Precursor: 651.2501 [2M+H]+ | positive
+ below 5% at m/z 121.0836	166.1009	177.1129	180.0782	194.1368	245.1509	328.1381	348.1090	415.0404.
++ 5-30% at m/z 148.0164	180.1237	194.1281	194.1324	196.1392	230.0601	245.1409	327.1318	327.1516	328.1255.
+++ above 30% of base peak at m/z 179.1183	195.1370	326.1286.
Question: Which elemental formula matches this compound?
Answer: C13H19N5O3S
Question: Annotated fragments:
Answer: 194.1281 C10H16N3O+; 179.1183 C10H15N2O+; 148.0164 C3H6N3O2S+
Question: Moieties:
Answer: sulfonamide; imidazole; pyrazole
Question: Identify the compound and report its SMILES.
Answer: CCn1cc(C2OCCCC2NS(=O)(=O)c2ncc[nH]2)cn1
Question: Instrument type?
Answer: Bruker timsTOF Pro 2
Question: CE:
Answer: 40 eV
Question: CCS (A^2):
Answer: 238.2
